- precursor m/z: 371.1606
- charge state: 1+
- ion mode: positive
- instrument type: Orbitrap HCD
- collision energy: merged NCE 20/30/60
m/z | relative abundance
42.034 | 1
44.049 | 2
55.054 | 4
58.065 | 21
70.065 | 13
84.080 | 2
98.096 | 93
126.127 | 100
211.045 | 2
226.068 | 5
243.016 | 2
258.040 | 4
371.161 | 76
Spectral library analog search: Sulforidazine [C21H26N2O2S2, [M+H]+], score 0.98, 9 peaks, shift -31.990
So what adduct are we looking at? [M+H]+
Molecular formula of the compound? C21H26N2S2
Product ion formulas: 126.127 C8H16N+, 98.096 C6H12N+, 58.065 C3H8N+
Structural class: Phenothiazines
Groups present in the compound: tertiary amine, aniline nitrogen, thioether, benzene ring, piperidine
Translate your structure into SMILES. CSc1ccc2c(c1)N(CCC1CCCCN1C)c1ccccc1S2
